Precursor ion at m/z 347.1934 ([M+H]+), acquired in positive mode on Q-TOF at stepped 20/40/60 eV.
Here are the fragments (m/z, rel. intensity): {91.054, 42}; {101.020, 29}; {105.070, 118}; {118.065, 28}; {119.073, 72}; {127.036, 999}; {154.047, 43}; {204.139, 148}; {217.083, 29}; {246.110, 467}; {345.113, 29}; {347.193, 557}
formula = C20H24F2N2O
smiles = OC1CCN(Cc2ccc(CNCc3cc(F)ccc3F)cc2)CC1
